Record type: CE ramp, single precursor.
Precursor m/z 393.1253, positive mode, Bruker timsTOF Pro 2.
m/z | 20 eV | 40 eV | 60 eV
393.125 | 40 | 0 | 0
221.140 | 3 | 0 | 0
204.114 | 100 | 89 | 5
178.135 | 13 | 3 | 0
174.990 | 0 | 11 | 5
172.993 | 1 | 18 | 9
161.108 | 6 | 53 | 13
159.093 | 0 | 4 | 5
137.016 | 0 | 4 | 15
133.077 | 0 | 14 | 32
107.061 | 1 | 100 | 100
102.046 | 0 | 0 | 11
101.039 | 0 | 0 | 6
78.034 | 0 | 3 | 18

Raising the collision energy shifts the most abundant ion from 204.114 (C11H14N3O+) to 107.061 (C6H7N2+).
1. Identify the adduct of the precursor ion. [M+H]+
2. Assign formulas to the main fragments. 204.114 C11H14N3O+; 172.993 C8H7Cl2+; 161.108 C10H13N2+; 137.016 C8H6Cl+; 133.077 C8H9N2+; 107.061 C6H7N2+; 102.046 C8H6+; 78.034 C5H4N+
3. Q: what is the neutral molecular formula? C19H22Cl2N4O
4. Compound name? 1-[1-(3,4-dichlorophenyl)ethyl]-3-[1-(pyridin-2-yl)piperidin-4-yl]urea
5. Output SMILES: C1CN(c2ccccn2)CCC1NC(=O)NC(C)c1ccc(Cl)c(Cl)c1
